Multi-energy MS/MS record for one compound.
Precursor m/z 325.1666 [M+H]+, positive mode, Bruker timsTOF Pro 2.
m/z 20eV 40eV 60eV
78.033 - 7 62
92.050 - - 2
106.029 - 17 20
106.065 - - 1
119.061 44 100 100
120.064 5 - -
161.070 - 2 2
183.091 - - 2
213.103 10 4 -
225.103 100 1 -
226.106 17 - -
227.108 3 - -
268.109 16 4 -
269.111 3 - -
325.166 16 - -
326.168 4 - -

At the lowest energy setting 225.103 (C14H13N2O+) is the base peak; at the highest, 119.061 (C7H7N2+) is.
Fragments	268.109 C15H14N3O2+; 225.103 C14H13N2O+; 119.061 C7H7N2+; 106.029 C6H4NO+; 78.033 C5H4N+
Formula	C18H20N4O2
Smiles	C=CCNC(=O)NCc1ccc(N(C)C(=O)c2ccncc2)cc1
